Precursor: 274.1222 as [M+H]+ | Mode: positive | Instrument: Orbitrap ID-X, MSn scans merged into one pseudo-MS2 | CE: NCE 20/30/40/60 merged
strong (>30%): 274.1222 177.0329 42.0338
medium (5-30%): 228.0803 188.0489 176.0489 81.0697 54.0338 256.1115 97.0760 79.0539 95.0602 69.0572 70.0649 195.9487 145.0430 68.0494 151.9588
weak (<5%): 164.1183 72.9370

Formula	C11H19N3O3S
Fragments	228.0803 C9H14N3O2S+, 188.0489 C6H10N3O2S+, 42.0338 C2H4N+
Diagnostic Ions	70.0649 = pyrrolinium (proline/pyrrolidine immonium)
Smiles	C1CCN(S(=O)(=O)c2cn(C)c(C)n2)C1CCO
